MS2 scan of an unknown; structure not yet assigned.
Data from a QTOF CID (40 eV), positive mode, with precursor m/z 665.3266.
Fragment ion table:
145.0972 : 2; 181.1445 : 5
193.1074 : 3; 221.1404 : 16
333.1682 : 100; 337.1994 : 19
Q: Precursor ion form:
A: [2M+H]+
Q: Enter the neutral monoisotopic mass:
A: 332.1597
Q: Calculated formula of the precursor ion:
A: C30H41N12O6+
Q: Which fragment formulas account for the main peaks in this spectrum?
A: 333.1682 C15H21N6O3+; 221.1404 C11H17N4O+; 181.1445 C9H17N4+
Q: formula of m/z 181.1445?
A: C9H17N4+
Q: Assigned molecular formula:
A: C15H20N6O3
Q: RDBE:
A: 9
Q: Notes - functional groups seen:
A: amide
Q: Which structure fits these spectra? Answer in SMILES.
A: CC(NC(=O)Cn1[nH]c(=O)ccc1=O)c1nnc2n1CCCCC2
